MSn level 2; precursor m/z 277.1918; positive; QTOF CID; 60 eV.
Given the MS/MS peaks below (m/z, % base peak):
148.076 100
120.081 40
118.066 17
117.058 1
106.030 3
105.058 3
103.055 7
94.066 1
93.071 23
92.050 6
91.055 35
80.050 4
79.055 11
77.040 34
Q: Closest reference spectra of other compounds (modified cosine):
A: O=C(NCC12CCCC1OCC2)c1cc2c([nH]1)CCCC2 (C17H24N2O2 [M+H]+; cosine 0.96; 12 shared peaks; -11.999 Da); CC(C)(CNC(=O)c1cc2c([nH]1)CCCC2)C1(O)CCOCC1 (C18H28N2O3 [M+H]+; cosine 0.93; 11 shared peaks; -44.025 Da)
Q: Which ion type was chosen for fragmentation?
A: [M+H]+
Q: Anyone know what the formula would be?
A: C16H24N2O2
Q: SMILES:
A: CC(C)OC1CC(NC(=O)c2cc3c([nH]2)CCCC3)C1
Q: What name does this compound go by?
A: N-[(1s,3s)-3-(propan-2-yloxy)cyclobutyl]-4,5,6,7-tetrahydro-1H-indole-2-carboxamide
